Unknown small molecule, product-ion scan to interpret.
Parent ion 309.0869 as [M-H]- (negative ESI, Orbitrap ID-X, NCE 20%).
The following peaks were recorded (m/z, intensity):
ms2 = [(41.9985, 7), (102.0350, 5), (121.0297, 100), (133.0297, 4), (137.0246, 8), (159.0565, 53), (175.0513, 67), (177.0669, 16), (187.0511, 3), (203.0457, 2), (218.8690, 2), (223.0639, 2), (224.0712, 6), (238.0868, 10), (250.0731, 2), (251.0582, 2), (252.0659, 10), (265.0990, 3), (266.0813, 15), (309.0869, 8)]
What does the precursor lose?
CHNO (isocyanic acid) to 266.0813
Molecular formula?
C17H14N2O4
Natural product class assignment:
Alkaloids; Anthranilic acid alkaloids
Structure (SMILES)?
c1ccc(O)cc1C1OC12C(=O)Nc1ccccc1C(=O)N2C
Substance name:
(-)-Cyclopenol
